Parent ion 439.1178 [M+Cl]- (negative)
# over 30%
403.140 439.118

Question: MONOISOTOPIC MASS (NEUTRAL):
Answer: 404.1485
Question: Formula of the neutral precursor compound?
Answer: C22H20N4O4
Question: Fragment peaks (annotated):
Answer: 403.140 C22H19N4O4-
Question: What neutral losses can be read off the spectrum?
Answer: ClH (hydrogen chloride) to 403.140
Question: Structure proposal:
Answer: C(C(=O)NCc1ccco1)n1c(=O)n(CCc2ccccc2)c(=O)c2ncccc21
Question: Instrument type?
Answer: Orbitrap ID-X
Question: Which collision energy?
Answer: 15% (normalized)
